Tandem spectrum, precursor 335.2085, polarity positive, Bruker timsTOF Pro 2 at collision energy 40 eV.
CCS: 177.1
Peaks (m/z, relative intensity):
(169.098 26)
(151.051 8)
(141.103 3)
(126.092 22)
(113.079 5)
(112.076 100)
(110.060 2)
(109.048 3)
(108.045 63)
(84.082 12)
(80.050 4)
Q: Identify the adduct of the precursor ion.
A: [M+H]+
Q: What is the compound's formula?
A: C17H26N4O3
Q: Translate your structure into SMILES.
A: CNC(=O)C1CCN(C(=O)NCc2ccc(OC(C)C)nc2)CC1
Q: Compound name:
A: N4-methyl-N1-{[6-(propan-2-yloxy)pyridin-3-yl]methyl}piperidine-1,4-dicarboxamide
